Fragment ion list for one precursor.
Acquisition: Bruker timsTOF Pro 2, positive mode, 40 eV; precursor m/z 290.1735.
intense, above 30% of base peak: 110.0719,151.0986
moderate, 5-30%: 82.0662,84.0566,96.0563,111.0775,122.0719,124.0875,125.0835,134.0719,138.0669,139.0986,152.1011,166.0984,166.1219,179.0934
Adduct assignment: [M+H]+
Formula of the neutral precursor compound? C13H19N7O
Structural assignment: C1C(C(=O)Nc2cnn(CC)c2)N(C)Cc2nnc(C)n21
